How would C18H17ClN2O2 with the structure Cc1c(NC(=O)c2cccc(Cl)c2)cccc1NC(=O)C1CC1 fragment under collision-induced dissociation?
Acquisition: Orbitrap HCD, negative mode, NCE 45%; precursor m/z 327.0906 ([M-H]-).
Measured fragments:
41.9980/4 CNO- | 85.0289/4 | 147.0556/26 C8H7N2O- | 197.0712/11 C12H9N2O- | 215.0816/100 C12H11N2O2- | 241.0529/6 C14H10ClN2- | 309.0792/19 C18H14ClN2O- | 327.0898/22 C18H16ClN2O2-
